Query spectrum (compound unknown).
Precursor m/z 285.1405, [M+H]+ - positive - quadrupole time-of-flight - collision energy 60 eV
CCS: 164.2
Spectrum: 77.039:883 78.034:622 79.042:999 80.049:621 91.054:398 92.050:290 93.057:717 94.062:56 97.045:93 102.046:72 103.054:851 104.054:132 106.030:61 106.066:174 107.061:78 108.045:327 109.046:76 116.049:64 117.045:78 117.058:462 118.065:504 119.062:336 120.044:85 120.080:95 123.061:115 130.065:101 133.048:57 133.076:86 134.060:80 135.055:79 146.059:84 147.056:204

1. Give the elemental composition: C17H17FN2O
2. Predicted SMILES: O=C(c1cccnc1)N(CCc1cccc(F)c1)C1CC1
